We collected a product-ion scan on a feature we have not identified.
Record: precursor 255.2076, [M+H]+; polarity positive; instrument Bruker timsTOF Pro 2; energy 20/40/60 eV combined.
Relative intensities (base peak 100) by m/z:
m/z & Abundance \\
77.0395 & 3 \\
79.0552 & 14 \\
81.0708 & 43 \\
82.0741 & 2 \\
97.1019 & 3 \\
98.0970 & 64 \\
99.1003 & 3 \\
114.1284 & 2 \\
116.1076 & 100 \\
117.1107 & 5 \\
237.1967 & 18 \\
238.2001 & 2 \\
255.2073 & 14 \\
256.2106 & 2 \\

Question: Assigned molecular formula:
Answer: C14H26N2O2
Question: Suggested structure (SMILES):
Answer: CC1CCC(NC(=O)NCC2CCCC2O)CC1
